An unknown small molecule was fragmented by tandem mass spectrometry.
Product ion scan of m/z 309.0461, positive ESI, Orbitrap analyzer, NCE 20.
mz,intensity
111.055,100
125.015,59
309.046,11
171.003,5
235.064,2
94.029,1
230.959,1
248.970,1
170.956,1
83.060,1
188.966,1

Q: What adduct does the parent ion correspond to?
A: [M+H]+
Q: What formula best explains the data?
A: C14H13ClN2O2S
Q: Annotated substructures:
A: amide, thioether, benzene ring, furan, aryl chloride
Q: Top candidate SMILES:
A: O=C(CSCc1ccccc1Cl)NN=Cc1ccco1
